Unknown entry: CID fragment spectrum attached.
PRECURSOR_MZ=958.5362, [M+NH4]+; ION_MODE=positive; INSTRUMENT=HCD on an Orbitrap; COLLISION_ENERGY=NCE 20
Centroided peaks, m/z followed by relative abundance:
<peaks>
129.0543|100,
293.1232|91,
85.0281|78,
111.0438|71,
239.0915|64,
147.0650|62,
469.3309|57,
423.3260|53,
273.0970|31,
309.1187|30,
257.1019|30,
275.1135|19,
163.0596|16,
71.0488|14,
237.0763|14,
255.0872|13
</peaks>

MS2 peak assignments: 293.1232 C12H21O8+, 147.0650 C6H11O4+, 129.0543 C6H9O3+, 111.0438 C6H7O2+, 85.0281 C4H5O2+. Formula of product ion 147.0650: C6H11O4+. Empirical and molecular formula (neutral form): C48H76O18. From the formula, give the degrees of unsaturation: 11. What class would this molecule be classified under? Prenol lipids / Terpene glycosides. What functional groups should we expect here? carboxylic acid, alcohol, glycoside. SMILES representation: CC1C(C)CCC2(C(=O)O)CCC3(C(=O)O)C(=CCC4C5(C)CCC(OC6OC(CO)C(O)C(OC7OC(C)C(OC8OC(C)C(O)C(O)C8O)C(O)C7O)C6O)C(C)(C)C5CCC43C)C12.
